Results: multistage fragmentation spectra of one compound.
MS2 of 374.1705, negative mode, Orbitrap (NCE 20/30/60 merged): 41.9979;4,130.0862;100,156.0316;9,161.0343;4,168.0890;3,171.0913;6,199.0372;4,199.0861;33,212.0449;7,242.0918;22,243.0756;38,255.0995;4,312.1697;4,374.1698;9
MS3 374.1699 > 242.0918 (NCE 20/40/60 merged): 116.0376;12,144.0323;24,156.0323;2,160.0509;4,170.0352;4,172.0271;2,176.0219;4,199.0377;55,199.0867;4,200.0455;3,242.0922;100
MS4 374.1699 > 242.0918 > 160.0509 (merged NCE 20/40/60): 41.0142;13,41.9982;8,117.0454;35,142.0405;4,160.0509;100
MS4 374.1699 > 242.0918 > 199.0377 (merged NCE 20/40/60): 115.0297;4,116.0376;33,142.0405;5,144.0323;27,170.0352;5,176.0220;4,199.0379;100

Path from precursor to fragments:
C19H24N3O5- -(C6H12O3)-> C13H12N3O2- -(C3H7)-> C10H5N3O2-
adduct: [M-H]-
formula: C19H25N3O5
class: Organic acids and derivatives > Carboxylic acids and derivatives
smiles: CCC(C)C(NC(=O)C(C(C)C)n1c(=O)[nH]c2ccccc2c1=O)C(=O)O
name: EiM07-17671
